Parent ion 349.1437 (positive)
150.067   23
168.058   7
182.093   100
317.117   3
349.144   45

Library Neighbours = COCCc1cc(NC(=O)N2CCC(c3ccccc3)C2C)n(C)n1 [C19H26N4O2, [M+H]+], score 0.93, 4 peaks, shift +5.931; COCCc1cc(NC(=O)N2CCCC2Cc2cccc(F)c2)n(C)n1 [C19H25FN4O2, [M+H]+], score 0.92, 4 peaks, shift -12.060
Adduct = [M+H]+
Candidate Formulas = C17H21ClN4O2 (+3.2 ppm), C20H25FS2 (-5.0 ppm), C14H27ClF2O3S (+7.7 ppm), C11H20N6O7 (-8.4 ppm); 82 CHNOPSFCl formulas within 10 ppm
Formula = C17H21ClN4O2
Fragments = 182.093 C8H12N3O2+; 168.058 C9H11ClN+; 150.067 C7H8N3O+
Groups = methoxy; urea; benzene ring; pyrazole; aryl chloride
Smiles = COCCc1cc(NC(=O)N2CCc3cc(Cl)ccc3C2)n(C)n1
Name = 6-chloro-N-[3-(2-methoxyethyl)-1-methyl-1H-pyrazol-5-yl]-1,2,3,4-tetrahydroisoquinoline-2-carboxamide
Instrument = Bruker timsTOF Pro 2
Collision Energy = 20 eV
Ccs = 190.6
